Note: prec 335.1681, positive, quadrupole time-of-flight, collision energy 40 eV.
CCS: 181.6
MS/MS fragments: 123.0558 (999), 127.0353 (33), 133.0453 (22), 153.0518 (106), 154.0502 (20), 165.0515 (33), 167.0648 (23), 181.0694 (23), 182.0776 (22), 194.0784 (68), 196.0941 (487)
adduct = [M+H]+
formula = C17H20F2N4O
smiles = CN1CCC(NC(=O)c2cc(C)n(C)n2)C1c1ccc(F)c(F)c1
